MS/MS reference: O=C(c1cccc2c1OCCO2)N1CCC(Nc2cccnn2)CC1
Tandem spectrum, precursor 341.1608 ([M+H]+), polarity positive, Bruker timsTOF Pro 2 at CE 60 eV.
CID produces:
163.040 / 100 | 107.013 / 99 | 107.050 / 22 | 77.039 / 21 | 79.054 / 17 | 135.045 / 14 | 137.024 / 12 | 121.029 / 8 | 93.034 / 5 | 79.018 / 5 | 119.013 / 3 | 91.018 / 3
